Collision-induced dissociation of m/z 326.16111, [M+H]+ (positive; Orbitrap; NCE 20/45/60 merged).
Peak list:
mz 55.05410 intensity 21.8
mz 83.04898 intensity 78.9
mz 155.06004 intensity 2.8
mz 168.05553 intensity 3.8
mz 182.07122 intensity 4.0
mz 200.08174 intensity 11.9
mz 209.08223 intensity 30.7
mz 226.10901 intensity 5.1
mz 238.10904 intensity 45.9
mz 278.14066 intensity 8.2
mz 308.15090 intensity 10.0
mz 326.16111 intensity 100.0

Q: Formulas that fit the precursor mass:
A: C17H19N5O2 (-0.1 ppm), C9H20F5N5O2 (+0.4 ppm), C14H28FNO2S2 (-2.2 ppm), C12H20ClN9 (+2.5 ppm), C16H23NO6 (+4.0 ppm); 15 CHNOPSFCl formulas within 5 ppm
Q: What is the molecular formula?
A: C17H19N5O2
Q: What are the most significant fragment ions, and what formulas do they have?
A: 308.15090 C17H18N5O+, 238.10904 C13H12N5+, 209.08223 C12H9N4+, 83.04898 C5H7O+, 55.05410 C4H7+
Q: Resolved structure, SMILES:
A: Cc1nc(NCC2(O)CCOC2)c2cnn(-c3ccccc3)c2n1
